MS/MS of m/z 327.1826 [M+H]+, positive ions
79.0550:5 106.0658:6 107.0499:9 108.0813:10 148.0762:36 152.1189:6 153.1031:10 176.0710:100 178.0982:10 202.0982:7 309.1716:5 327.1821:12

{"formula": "C18H22N4O2", "precursor_ion": "C18H23N4O2+", "fragments": "309.1716 C18H21N4O+; 178.0982 C9H12N3O+; 176.0710 C10H10NO2+; 152.1189 C8H14N3+; 148.0762 C9H10NO+; 108.0813 C7H10N+; 106.0658 C7H8N+", "neutral_losses": "H2O (water) to 309.1716", "rdbe": "10", "smiles": "CC(=O)Nc1cc(C(=O)Nc2cnc(CC(C)C)nc2)ccc1C", "name": "3-acetamido-4-methyl-N-[2-(2-methylpropyl)pyrimidin-5-yl]benzamide", "instrument": "Bruker timsTOF Pro 2", "collision_energy": "40 eV", "ccs": "190.2"}
